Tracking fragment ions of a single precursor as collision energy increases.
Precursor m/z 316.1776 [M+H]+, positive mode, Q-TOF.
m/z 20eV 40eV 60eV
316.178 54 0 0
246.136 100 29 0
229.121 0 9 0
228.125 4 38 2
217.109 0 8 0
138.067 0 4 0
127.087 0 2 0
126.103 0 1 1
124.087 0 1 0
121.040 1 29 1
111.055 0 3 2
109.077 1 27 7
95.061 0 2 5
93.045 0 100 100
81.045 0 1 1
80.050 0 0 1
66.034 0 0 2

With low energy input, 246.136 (C12H16N5O+) is the prominent product ion; with high energy input, 93.045 (C5H5N2+) is.
Fragments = 246.136 C12H16N5O+, 228.125 C12H14N5+, 121.040 C6H5N2O+, 109.077 C6H9N2+, 93.045 C5H5N2+
Formula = C16H21N5O2
Smiles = c1(C(C)C)nc(C2CCCN(C(=O)c3cnc(C)cn3)C2)no1
